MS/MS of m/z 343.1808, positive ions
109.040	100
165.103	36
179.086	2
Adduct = [M+H]+
Formula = C15H26N4O3S
Fragments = 165.103 C9H13N2O+, 109.040 C5H5N2O+
Smiles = CCC(C)n1nc(C(=O)N2CCN(S(C)(=O)=O)C(C)C2)cc1C
Name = (2S)-4-[1-(butan-2-yl)-5-methyl-1H-pyrazole-3-carbonyl]-1-methanesulfonyl-2-methylpiperazine
Instrument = Bruker timsTOF Pro 2
Collision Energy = 40 eV
Ccs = 173.9
